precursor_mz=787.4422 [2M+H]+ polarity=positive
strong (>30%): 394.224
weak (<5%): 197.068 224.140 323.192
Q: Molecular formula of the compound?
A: C22H27N5O2
Q: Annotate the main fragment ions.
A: 394.224 C22H28N5O2+
Q: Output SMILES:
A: Cc1nc(-c2ccccc2)ncc1C(=O)NC1CCN(C2CCN(C)C2=O)CC1
Q: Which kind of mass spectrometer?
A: Bruker timsTOF Pro 2
Q: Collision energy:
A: 40 eV
Q: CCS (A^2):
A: 285.7
